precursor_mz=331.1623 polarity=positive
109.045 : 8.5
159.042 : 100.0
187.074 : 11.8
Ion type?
[M+H]+
Which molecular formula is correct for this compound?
C16H21F3N2O2
What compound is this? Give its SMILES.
CC(NC(=O)C(C)(C)c1cccc(C(F)(F)F)c1)C(=O)N(C)C
Instrument:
Bruker timsTOF Pro 2
Energy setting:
60 eV
Collision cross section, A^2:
174.8
